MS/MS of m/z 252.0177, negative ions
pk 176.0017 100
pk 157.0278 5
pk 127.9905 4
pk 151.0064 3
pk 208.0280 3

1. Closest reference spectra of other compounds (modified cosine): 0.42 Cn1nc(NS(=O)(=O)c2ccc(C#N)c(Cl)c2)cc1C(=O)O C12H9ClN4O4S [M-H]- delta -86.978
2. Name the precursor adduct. [M-H]-
3. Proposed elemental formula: C10H8ClN3O3
4. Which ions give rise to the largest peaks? 176.0017 C8H3ClN3-, 157.0278 C8H3N3O-
5. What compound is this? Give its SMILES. COc1cc(C(=O)O)n(-c2ncccc2Cl)n1
6. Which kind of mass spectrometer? Orbitrap ID-X
7. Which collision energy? 15% (normalized)
